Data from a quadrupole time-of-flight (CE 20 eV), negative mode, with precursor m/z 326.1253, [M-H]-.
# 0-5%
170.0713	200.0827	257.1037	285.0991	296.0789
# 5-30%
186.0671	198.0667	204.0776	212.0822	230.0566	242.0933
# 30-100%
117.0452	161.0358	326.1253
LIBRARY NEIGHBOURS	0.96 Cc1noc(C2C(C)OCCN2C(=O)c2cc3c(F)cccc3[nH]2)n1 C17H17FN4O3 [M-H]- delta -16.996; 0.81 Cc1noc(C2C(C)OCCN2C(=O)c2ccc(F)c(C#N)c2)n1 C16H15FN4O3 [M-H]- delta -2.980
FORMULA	C16H17N5O3
PRECURSOR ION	C16H16N5O3-
FRAGMENTS	242.0933 C13H12N3O2-, 212.0822 C12H10N3O-, 204.0776 C10H10N3O2-, 198.0667 C11H8N3O-, 186.0671 C10H8N3O-, 161.0358 C8H5N2O2-, 117.0452 C7H5N2-
GROUPS	amide, pyridine, morpholine
SMILES	Cc1noc(C2C(C)OCCN2C(=O)c2cc3cnccc3[nH]2)n1
